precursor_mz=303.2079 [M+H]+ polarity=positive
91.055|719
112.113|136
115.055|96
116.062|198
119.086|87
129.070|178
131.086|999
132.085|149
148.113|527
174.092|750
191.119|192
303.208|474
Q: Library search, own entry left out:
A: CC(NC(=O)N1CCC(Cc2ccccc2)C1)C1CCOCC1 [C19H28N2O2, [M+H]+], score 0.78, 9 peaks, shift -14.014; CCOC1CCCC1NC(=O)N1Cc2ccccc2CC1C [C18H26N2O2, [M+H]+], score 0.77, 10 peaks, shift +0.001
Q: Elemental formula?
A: C18H26N2O2
Q: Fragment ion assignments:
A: 174.092 C11H12NO+; 131.086 C10H11+; 91.055 C7H7+
Q: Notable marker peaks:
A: 91.055 = benzyl/tropylium
Q: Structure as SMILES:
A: O=C(NC1CCCC1CCO)N1CCc2ccccc2CC1
Q: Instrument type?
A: Bruker timsTOF Pro 2
Q: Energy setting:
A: stepped 20/40/60 eV
